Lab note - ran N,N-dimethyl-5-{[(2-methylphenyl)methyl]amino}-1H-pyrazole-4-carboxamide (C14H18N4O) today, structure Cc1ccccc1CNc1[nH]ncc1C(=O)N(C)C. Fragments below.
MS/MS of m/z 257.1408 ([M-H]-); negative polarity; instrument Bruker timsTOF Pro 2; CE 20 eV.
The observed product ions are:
> 30 %: [152.070, 257.141]
5–30 %: [109.028, 136.051, 153.077, 212.083]
Ion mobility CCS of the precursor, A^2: 167.4
